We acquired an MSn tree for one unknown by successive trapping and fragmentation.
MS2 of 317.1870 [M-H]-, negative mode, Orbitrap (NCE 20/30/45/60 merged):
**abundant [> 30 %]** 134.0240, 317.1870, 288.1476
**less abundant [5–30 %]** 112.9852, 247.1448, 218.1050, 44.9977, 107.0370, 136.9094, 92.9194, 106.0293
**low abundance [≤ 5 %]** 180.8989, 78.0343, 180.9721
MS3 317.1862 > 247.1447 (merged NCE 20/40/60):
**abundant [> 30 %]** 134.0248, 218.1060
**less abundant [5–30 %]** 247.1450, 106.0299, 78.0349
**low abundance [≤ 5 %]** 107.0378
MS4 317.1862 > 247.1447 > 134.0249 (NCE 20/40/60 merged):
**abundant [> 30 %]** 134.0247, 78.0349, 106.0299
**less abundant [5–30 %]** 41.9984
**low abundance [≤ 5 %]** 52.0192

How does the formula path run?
C18H25N2O3- -(C4H6O)-> C14H19N2O2- -(C7H15N)-> C7H4NO2-
Q: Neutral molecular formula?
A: C18H26N2O3
Q: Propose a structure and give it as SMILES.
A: CCCC(=O)N1CCC(C(=O)Nc2ccc(OCC)cc2)CC1
